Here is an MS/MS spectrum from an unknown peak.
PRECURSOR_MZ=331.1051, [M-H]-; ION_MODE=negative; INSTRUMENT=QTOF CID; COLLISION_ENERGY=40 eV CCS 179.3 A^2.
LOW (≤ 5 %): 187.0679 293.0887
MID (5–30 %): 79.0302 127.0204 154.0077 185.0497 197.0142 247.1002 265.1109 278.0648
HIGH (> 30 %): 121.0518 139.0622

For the [M-H]- case the neutral comes to 331.1051 + 1.0073 = 332.1124 Da.
Taking C13H18F2N4O2S from the 74 candidates at 10 ppm (+1.6 ppm error, RDBE 6).
Given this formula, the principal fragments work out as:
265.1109 C12H14FN4O2-, loss of CH3FS
197.0142 C6H5N4O2S-, loss of C7H12F2
154.0077 C5H4N3OS-, loss of C8H13F2NO
139.0622 C5H7N4O-, loss of C8H10F2OS
121.0518 C5H5N4-, loss of C8H12F2O2S
Cleavage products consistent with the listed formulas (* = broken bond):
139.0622 *Nc1c(C(N)=O)c(*)nn1C
These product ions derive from CSc1nn(C)c(NC(=O)C2CCCC(F)(F)C2)c1C(N)=O, molecular formula C13H18F2N4O2S.
